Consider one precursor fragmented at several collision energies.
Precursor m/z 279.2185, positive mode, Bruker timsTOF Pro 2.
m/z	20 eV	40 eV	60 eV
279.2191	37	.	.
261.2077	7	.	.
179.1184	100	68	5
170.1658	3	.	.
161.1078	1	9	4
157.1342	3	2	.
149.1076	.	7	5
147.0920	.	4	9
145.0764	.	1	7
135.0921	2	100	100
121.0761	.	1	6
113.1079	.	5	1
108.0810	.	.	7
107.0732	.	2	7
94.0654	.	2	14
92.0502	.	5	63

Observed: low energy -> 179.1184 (C10H15N2O+) base peak; high energy -> 135.0921 (C8H11N2+) base peak.
Question: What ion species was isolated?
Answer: [M+H]+
Question: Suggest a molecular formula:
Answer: C15H26N4O
Question: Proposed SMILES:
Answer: C1CN(C)CCN1CC(O)CN(C)c1cc(C)ccn1
